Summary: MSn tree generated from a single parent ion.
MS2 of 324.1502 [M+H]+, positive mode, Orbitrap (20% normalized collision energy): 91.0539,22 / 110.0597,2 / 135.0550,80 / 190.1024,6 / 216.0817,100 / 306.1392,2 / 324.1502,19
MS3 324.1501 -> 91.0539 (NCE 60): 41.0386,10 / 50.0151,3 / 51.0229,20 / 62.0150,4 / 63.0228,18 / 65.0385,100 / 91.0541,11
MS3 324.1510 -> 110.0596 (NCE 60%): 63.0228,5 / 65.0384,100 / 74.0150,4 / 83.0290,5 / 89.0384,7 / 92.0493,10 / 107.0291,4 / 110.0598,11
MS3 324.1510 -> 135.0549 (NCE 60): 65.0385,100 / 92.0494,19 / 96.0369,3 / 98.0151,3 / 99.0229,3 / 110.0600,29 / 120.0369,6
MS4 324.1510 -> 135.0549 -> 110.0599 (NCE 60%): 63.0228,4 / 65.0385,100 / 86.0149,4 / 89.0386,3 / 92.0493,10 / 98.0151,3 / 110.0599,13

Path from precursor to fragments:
C19H19FN3O+ -(C12H12FN)-> C7H7N2O+
Formula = C19H18FN3O
Name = 1-ETHYL-4-(4-FLUOROPHENYL)-N-[(PYRIDIN-2-YL)METHYL]-1H-PYRROLE-2-CARBOXAMIDE
Smiles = CCn1cc(-c2ccc(F)cc2)cc1C(=O)NCc1ccccn1
